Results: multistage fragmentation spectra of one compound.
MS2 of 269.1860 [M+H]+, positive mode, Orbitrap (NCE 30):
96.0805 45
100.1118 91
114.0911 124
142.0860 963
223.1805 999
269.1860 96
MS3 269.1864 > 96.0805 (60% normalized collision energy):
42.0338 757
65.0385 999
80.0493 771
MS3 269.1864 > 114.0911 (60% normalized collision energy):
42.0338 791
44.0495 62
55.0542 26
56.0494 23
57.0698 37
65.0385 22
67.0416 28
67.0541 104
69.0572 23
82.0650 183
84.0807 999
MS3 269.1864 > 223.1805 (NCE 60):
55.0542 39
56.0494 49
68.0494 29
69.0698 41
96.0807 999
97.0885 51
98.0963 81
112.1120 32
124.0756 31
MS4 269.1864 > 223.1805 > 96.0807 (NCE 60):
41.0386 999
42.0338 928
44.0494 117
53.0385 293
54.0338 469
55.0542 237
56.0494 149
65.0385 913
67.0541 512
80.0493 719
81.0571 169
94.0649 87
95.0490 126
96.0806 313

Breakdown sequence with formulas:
C14H25N2O3+ -(C8H15NO3)-> C6H10N+
C14H25N2O3+ -(C8H13NO2)-> C6H12NO+
C14H25N2O3+ -(CH2O2)-> C13H23N2O+ -(C7H13NO)-> C6H10N+
{"formula": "C14H24N2O3", "smiles": "O=C(O)C1(C)CCCN1CC(=O)N1CCC(C)CC1", "name": "2-methyl-1-[2-(4-methylpiperidin-1-yl)-2-oxoethyl]pyrrolidine-2-carboxylic acid"}
